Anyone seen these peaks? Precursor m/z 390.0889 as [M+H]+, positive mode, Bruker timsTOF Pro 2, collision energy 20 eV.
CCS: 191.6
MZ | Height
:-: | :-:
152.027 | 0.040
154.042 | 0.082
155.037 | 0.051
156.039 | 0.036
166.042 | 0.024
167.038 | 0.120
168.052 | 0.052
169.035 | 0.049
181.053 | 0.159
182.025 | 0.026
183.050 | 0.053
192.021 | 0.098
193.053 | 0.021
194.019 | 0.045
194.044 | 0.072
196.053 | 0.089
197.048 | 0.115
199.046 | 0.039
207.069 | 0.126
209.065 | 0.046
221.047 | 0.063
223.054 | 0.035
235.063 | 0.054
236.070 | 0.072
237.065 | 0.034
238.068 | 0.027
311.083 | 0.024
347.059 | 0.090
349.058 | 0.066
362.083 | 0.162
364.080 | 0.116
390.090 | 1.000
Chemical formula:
C18H17Cl2N5O
2D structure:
Cc1c(C(=O)Nc2cccc(Cl)c2N(C)C)nnn1-c1ccccc1Cl
